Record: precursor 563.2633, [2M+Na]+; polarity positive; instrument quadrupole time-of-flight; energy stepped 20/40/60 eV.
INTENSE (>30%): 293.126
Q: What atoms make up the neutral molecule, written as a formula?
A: C16H18N2O2
